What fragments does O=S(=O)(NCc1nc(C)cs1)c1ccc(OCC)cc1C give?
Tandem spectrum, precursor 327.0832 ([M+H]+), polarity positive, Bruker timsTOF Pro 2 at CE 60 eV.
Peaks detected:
(68.0497 3)
(70.9952 8)
(72.0030 20)
(77.0387 100) <C6H5+>
(79.0543 32) <C6H7+>
(85.0106 6)
(91.0542 8) <C7H7+>
(95.0493 4)
(100.0215 3) <C4H6NS+>
(107.0495 95) <C7H7O+>
(112.0219 26) <C5H6NS+>
(123.0447 13)
